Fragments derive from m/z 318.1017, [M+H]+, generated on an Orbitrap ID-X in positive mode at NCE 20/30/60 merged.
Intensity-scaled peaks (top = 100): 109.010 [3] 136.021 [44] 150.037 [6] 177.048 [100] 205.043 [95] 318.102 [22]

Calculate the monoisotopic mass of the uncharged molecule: 317.0946. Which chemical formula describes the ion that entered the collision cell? C14H16N5O2S+. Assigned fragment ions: 205.043 C10H9N2OS+, 177.048 C9H9N2S+, 136.021 C7H6NS+. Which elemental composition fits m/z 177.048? C9H9N2S+. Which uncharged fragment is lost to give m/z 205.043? C4H7N3O. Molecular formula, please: C14H15N5O2S. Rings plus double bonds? 10. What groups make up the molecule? amide; aniline nitrogen; benzene ring; thiazole. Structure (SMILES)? c12ccccc1nc(N(C)CC(=O)NCc1nc(C)no1)s2.
